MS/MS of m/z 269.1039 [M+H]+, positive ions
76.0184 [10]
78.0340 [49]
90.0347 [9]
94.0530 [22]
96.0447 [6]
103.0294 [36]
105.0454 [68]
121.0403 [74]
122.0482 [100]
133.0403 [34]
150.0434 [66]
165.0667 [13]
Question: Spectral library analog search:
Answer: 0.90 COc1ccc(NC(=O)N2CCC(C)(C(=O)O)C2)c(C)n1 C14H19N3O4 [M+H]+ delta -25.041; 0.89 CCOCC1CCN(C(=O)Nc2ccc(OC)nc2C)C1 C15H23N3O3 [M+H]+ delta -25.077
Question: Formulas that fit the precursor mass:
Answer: C8H18Cl2N6 (-1.4 ppm), C14H12N4O2 (+2.2 ppm), C10H17FO7 (+3.0 ppm), C12H17N2O3P (-3.9 ppm), C7H17FN6S2 (+9.7 ppm); 21 CHNOPSFCl formulas within 10 ppm
Question: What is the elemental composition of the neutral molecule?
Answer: C14H12N4O2
Question: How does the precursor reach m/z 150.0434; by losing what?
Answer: C7H7N2
Question: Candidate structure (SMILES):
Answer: COc1ccc(NC(=O)c2ccc(C#N)cn2)c(C)n1
Question: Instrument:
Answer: Bruker timsTOF Pro 2
Question: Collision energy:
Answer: 60 eV
Question: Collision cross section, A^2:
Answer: 164.7
